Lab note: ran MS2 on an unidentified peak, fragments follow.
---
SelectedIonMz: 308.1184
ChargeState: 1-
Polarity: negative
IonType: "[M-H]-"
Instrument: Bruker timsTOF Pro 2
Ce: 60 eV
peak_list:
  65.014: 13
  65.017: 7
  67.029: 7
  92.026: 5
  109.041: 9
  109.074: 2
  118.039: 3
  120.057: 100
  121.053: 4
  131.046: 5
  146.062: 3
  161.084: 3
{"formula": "C13H19N5O2S", "smiles": "n1(C(C)C)cnc(S(=O)(=O)Nc2cc(CC)nc(C)n2)c1"}
